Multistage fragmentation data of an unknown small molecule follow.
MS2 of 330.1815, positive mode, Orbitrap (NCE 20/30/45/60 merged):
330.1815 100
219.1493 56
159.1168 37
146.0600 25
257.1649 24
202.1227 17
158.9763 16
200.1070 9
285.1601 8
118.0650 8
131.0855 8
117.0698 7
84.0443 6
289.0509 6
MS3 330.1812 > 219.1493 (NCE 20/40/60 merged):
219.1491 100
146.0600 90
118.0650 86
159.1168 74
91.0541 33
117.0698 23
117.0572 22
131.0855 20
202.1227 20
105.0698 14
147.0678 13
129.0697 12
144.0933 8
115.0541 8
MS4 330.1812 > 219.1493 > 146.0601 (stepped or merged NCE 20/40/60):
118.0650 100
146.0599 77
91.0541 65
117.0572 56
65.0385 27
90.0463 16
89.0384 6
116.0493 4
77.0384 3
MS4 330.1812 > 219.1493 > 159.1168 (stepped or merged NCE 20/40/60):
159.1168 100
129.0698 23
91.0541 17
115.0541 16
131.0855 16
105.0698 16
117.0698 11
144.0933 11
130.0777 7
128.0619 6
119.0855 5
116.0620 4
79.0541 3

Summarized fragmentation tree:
C18H24N3O3+ -(C5H5NO2)-> C13H19N2O+ -(C4H11N)-> C9H8NO+
C18H24N3O3+ -(C5H5NO2)-> C13H19N2O+ -(CH4N2O)-> C12H15+
adduct: [M+H]+
formula: C18H23N3O3
smiles: NCCCCCc1cccc2c1CN(C1CCC(=O)NC1=O)C2=O
name: Lenalidomide-C5-NH2
